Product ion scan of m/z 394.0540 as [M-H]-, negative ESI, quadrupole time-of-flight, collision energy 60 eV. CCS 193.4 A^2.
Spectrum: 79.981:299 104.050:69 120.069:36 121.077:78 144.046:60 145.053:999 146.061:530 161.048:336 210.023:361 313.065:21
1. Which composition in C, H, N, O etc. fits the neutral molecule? C16H17N3O5S2
2. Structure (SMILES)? NS(=O)(=O)Cc1ccc(NS(=O)(=O)c2ccc3c(c2)CCC(=O)N3)cc1
